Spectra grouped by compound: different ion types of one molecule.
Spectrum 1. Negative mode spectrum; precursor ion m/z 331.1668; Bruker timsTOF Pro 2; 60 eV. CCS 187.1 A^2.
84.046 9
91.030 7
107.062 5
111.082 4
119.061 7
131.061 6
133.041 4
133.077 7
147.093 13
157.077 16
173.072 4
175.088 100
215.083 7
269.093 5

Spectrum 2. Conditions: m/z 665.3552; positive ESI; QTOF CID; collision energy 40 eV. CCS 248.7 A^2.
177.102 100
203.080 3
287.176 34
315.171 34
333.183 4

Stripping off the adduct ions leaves 332.1741 from 331.1668 as [M-H]-, 332.1740 from 665.3552 as [2M+H]+.
1. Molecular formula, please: C18H24N2O4
2. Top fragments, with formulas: from the [M-H]- precursor, 215.083 C12H11N2O2-, 175.088 C10H11N2O-, 157.077 C10H9N2-, 147.093 C9H11N2-, 84.046 C4H6NO-
3. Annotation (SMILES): CCC(CC)(CC(=O)Nc1cccc(N2CCCC2=O)c1)C(=O)O
